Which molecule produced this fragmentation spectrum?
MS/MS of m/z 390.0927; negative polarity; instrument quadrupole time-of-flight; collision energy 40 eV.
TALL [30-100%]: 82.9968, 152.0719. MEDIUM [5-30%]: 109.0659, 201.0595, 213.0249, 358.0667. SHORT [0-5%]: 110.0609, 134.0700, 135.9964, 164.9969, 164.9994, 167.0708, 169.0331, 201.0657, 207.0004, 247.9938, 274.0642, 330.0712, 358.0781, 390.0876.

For [M-H]- the neutral molecule weighs 390.0927 + 1.0073 = 391.1000.
Taking C20H22ClNO3S from the 154 candidates at 10 ppm (-2.3 ppm error, RDBE 10).
Diagnostic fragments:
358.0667 C19H17ClNO2S-, loss of methanol (CH4O)
274.0642 C15H13ClNO2-, loss of C5H8OS
213.0249 C12H7NOS-, loss of C8H14ClO2
164.9969 C8H4ClNO-, loss of C12H17O2S
152.0719 C8H10NO2-, loss of C12H11ClOS
109.0659 C7H9O-, loss of C13H12ClNO2S
82.9968 C4H3S-, loss of C16H18ClNO3
Fragment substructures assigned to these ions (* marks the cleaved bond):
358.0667 *C(=O)C1CCCC(C(=O)NC(c2ccc(Cl)cc2)c2cccs2)C1
274.0642 *C(=O)C1CCCC(C(=O)NC(*)c2ccc(Cl)cc2)C1
213.0249 *C(=O)NC(c1ccc(*)cc1)c1cccs1
164.9969 *C(=O)NC(*)c1ccc(Cl)cc1
With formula C20H22ClNO3S, the structure that explains the spectrum is COC(=O)C1CCCC(C(=O)NC(c2ccc(Cl)cc2)c2cccs2)C1.
A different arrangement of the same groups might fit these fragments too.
